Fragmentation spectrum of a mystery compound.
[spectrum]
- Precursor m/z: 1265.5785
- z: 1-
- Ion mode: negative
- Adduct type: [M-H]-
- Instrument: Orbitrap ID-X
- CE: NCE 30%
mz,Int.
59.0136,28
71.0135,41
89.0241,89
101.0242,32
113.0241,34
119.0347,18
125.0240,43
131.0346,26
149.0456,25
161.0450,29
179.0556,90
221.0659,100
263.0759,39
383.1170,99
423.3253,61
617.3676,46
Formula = C59H94O29
Smiles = OC1C(O)C(CO)OC(OC2C(O)C(COC3OC(CO)C(O)C(O)C3OC3OC(CO)C(O)C(O)C3O)OC(OC(=O)C34CCC(C)(C)CC3C3=CCC5C6(C)CCC(OC7OCC(O)C(O)C7O)C(C)(C(=O)O)C6CCC5(C)C3(C)CC4)C2O)C1O
Main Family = Caryophyllaceae
